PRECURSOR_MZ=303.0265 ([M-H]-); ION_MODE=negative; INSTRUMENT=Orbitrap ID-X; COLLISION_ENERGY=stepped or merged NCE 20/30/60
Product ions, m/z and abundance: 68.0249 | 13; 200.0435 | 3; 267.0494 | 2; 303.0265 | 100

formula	C11H8ClF3N4O
smiles	O=C(CCl)Nc1cc(C(F)(F)F)ccc1-n1cncn1
